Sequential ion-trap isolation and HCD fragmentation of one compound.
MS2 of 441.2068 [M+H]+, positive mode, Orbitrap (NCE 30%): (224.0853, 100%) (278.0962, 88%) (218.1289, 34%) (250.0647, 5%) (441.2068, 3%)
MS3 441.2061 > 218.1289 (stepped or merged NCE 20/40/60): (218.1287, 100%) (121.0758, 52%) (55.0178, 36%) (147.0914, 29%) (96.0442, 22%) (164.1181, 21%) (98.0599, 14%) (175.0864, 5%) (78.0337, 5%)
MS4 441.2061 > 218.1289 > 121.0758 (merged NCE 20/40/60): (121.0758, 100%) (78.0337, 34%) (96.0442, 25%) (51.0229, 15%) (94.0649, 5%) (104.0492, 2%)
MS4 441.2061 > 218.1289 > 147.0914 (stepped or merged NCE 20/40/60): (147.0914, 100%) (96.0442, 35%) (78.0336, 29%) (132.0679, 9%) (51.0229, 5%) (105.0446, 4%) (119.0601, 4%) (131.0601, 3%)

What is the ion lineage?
C22H29N6O2S+ -(C10H13N3OS)-> C12H16N3O+ -(C5H7NO)-> C7H9N2+
C22H29N6O2S+ -(C10H13N3OS)-> C12H16N3O+ -(C3H5NO)-> C9H11N2+
formula: C22H28N6O2S
smiles: CCN(CC)c1nc2ccsc2c(=O)n1CCC(=O)N1CCN(c2ccccn2)CC1
